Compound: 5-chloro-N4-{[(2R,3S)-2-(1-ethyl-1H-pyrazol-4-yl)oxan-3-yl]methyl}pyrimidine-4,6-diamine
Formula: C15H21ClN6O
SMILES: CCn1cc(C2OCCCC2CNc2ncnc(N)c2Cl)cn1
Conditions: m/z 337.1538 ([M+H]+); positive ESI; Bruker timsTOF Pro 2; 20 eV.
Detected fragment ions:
S, above 30% of base peak | 157.0278; 181.1338; 193.1339; 337.1543
M, 5-30% | 149.1077
W, below 5% | 175.1231
